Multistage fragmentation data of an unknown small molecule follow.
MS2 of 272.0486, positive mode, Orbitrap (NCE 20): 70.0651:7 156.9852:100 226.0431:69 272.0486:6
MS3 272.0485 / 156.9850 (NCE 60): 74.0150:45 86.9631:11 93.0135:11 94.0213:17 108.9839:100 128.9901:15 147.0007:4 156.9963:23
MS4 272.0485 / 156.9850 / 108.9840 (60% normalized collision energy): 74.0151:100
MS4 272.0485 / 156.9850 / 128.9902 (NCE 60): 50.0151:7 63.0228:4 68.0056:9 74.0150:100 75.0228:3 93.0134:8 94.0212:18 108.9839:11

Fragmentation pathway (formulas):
C12H12ClFNO3+, minus C5H9NO2 gives C7H3ClFO+, minus CHFO gives C6H2Cl+
C12H12ClFNO3+, minus C5H9NO2 gives C7H3ClFO+, minus CO gives C6H3ClF+
1. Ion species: [M+H]+
2. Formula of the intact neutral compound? C12H11ClFNO3
3. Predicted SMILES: C1CCC(C(=O)O)N1C(=O)c1cccc(F)c1Cl
4. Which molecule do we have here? (2R)-1-(2-chloro-3-fluorobenzoyl)pyrrolidine-2-carboxylic acid
